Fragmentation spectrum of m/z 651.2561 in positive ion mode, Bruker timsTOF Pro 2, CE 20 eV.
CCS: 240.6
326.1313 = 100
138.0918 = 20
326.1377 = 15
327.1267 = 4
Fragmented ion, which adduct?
[2M+H]+
Determine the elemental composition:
C15H17F2N3O3
Note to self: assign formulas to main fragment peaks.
326.1313 C15H18F2N3O3+, 138.0918 C8H12NO+
Annotated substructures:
amide, lactam, pyridine
Enter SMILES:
O=C1CC2(NC(=O)c3ccc(OC(F)F)nc3)CCCCC2N1
